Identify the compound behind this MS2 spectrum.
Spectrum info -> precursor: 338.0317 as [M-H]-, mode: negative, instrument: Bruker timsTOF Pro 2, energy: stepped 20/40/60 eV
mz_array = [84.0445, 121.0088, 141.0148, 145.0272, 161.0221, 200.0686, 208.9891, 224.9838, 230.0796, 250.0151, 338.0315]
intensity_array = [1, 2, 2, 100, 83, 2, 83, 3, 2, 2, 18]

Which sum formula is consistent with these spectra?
C12H12F3NO5S
Functional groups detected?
carboxylic acid, sulfonamide, benzene ring, morpholine, trifluoromethyl
Any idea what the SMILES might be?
O=C(O)C1COCCN1S(=O)(=O)c1ccc(C(F)(F)F)cc1
What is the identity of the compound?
4-[4-(trifluoromethyl)benzenesulfonyl]morpholine-3-carboxylic acid
